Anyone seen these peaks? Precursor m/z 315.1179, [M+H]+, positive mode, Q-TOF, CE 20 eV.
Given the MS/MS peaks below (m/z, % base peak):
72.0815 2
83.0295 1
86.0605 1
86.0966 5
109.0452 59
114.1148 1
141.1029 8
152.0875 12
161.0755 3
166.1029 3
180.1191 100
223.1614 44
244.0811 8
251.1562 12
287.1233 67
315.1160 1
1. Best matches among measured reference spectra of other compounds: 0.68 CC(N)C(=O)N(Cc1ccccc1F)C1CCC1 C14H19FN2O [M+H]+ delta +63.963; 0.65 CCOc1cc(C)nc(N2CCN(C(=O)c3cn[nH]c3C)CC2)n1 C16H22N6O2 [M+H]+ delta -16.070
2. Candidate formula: C14H19FN2O3S
3. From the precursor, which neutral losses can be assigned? CO (carbon monoxide) to 287.1233
4. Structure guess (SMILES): CCC1C(=O)NCCCN1S(=O)(=O)Cc1cccc(F)c1
